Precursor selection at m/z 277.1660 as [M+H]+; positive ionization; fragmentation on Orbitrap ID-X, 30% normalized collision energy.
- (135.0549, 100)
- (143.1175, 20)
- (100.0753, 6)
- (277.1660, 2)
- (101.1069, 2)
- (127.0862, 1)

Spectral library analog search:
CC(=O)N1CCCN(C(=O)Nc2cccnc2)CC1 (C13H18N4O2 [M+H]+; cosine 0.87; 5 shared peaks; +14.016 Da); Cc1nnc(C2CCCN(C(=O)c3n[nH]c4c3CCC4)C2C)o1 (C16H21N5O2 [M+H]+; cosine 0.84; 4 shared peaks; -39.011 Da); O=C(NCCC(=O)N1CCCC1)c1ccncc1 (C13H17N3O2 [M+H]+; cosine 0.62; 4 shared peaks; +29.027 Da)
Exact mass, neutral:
276.1586
Best-fit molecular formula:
C14H20N4O2
Give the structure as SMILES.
CC(=O)N1CCCN(C(=O)Nc2ccncc2C)CC1
